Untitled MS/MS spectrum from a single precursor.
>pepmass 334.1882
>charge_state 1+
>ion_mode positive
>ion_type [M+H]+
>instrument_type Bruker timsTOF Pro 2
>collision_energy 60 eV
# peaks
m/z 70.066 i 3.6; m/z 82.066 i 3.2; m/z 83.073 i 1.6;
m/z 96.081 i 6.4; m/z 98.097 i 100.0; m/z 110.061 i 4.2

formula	C16H23N5O3
groups	amide; tertiary amine; piperidine
smiles	CCc1nc(C)c(C(=O)NCc2nc(CN3CCCCC3)no2)o1
